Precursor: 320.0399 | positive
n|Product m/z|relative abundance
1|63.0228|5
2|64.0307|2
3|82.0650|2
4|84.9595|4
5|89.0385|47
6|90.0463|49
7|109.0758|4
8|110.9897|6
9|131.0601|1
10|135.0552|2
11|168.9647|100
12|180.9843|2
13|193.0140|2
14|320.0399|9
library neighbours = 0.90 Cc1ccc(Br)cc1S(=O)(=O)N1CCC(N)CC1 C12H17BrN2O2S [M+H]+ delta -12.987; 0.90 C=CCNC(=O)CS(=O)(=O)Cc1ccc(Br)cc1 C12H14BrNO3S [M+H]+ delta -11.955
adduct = [M+H]+
formula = C14H14BrN3O
fragments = 168.9647 C7H6Br+, 109.0758 C6H9N2+, 90.0463 C7H6+, 89.0385 C7H5+
smiles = Cc1ncnc(C(=O)NCc2ccc(Br)cc2)c1C
instrument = Orbitrap ID-X, MSn scans merged into one pseudo-MS2
collision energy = stepped or merged NCE 20/30/40/60
